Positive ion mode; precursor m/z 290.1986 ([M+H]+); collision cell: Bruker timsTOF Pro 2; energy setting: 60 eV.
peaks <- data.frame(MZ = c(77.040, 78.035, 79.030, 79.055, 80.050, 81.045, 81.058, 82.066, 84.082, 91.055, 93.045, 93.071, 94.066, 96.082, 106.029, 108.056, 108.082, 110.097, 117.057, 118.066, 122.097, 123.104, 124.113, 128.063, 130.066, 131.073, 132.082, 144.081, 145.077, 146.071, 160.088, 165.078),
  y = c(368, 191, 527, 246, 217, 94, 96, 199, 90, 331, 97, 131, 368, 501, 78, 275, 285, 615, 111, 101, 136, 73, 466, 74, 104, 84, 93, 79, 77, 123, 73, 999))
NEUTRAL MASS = 289.1903
CANDIDATE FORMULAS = C12H24FN5O2 (-0.3 ppm), C15H23N5O (+3.7 ppm), C15H31NS2 (+5.3 ppm), C12H27N5OS (-8.0 ppm); 8 CHNOPSFCl formulas within 10 ppm
FORMULA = C15H23N5O
NAME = N-methyl-6-{7-methyl-2,7-diazaspiro[4.5]decan-2-yl}pyridazine-3-carboxamide
SMILES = CNC(=O)c1ccc(N2CCC3(CCCN(C)C3)C2)nn1
